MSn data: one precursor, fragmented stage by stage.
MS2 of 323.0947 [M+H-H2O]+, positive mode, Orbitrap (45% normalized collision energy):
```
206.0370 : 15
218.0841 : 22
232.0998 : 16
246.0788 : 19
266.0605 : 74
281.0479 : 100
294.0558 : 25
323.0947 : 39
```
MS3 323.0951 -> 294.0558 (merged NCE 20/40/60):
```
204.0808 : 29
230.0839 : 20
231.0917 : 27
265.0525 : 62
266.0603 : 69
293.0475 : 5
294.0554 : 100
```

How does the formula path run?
C19H16ClN2O+ -(C2H5)-> C17H11ClN2O+
What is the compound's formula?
C19H17ClN2O2
Annotation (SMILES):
CCCN1C(=O)C(O)(c2c[nH]c3ccccc23)c2cc(Cl)ccc21
